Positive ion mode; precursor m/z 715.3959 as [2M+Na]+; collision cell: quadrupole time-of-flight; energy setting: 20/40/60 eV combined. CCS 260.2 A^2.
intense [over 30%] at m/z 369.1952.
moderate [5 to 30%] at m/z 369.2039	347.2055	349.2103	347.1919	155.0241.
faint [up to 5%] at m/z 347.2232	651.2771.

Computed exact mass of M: 346.2039. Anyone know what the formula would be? C15H30N4O3S. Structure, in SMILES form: CN(C)CC(=O)N1CCN(S(=O)(=O)N(C)C2CCCCC2)CC1.
